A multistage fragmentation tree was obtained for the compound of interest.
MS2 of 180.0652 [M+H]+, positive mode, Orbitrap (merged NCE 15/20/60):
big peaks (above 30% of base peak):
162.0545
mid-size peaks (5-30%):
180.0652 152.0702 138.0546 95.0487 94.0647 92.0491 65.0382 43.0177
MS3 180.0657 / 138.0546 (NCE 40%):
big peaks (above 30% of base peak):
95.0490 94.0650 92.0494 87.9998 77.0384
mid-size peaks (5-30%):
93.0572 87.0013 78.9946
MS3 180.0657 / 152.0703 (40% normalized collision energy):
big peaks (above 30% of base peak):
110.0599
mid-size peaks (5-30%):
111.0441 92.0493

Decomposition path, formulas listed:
C9H10NO3+, minus C2H2O gives C7H8NO2+
C9H10NO3+, minus CO gives C8H10NO2+
- What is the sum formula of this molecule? C9H9NO3
- Proposed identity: 3-Acetamidobenzoic acid
- Connectivity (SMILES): c1cc(NC(C)=O)cc(C(=O)O)c1
